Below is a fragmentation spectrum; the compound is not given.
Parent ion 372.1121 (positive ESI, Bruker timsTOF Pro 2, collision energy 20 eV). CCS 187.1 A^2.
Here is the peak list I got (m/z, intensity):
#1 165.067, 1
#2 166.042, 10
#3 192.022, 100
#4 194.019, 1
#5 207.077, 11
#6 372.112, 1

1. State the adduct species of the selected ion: [M+H]+
2. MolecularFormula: C19H18ClN3O3
3. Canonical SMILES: COc1ccc(NC(C)=O)cc1NC(=O)c1c(Cl)c2ccccc2n1C
